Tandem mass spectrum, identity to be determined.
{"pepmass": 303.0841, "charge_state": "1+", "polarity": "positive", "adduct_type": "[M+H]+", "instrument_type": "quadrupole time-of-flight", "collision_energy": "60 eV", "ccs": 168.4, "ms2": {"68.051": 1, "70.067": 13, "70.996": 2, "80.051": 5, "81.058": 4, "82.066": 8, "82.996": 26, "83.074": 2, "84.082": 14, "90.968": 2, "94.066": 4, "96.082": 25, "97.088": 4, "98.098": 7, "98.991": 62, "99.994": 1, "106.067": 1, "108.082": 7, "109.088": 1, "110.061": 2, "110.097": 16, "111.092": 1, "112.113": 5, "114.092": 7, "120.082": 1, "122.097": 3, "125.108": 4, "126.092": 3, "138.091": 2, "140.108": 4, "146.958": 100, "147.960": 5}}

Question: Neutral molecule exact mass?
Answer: 302.0759
Question: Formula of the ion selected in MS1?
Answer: C12H19N2O3S2+
Question: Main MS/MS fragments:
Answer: 146.958 C4H3O2S2+, 110.097 C7H12N+, 98.098 C6H12N+, 96.082 C6H10N+, 84.082 C5H10N+, 82.996 C4H3S+, 82.066 C5H8N+, 70.067 C4H8N+
Question: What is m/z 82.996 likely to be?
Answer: C4H3S+
Question: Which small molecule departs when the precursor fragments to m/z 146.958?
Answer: C8H16N2O
Question: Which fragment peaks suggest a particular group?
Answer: 70.067 = pyrrolinium (proline/pyrrolidine immonium)
Question: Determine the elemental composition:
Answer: C12H18N2O3S2
Question: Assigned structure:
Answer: O=S(=O)(NCC1CN2CCCC2CO1)c1cccs1
